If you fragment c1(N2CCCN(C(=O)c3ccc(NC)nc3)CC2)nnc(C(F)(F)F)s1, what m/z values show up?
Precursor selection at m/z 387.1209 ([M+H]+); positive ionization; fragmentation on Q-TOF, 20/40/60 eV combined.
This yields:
mz,intensity
387.122,10
135.056,100
107.061,5
80.050,8
CCS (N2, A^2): 177.3
